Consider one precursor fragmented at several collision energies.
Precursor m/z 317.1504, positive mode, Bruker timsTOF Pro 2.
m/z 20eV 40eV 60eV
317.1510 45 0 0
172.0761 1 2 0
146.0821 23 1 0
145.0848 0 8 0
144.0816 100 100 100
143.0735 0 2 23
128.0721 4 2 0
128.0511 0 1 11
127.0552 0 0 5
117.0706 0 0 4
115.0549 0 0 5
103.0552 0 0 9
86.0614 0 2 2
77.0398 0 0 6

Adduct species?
[M+H]+
Fragmentation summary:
146.0821 C6H12NO3+, 144.0816 C10H10N+, 143.0735 C10H9N+, 128.0511 C9H6N+
MolecularFormula:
C17H20N2O4
Chemical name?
2-{4-[2-(1-methyl-1H-indol-3-yl)acetyl]morpholin-2-yl}acetic acid
Compound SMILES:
Cn1cc(CC(=O)N2CCOC(CC(=O)O)C2)c2ccccc21
